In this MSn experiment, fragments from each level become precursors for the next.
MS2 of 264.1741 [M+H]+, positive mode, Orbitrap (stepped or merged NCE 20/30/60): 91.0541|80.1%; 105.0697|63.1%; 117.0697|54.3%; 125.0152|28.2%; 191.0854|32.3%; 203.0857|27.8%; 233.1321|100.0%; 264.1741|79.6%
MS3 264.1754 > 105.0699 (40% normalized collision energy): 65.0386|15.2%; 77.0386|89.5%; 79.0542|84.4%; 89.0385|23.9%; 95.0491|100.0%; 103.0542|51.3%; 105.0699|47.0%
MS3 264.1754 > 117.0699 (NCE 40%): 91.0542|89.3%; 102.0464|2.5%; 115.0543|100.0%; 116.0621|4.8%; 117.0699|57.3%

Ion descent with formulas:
C19H22N+ -(C11H13N)-> C8H9+
C19H22N+ -(C10H13N)-> C9H9+
Q: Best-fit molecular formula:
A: C19H21N
Q: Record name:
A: nortriptyline
Q: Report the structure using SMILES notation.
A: CNCCC=C1c2ccccc2CCc2ccccc21
